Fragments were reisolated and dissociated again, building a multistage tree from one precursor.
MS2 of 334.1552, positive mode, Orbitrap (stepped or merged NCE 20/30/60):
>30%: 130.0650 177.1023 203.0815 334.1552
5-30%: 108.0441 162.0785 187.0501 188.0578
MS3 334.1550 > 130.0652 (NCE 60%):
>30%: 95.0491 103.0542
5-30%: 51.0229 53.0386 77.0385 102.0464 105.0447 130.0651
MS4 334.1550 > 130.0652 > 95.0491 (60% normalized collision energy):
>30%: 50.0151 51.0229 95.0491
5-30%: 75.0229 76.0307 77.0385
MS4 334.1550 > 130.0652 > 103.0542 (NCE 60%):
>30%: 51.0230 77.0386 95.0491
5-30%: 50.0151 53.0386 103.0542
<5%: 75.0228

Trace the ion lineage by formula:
C20H20N3O2+ -(C11H12N2O2)-> C9H8N+ -(CHN)-> C8H7+
{"adduct": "[M+H]+", "formula": "C20H19N3O2", "smiles": "CC(C)c1nc2cc(NC(=O)Cc3c[nH]c4ccccc34)ccc2o1"}
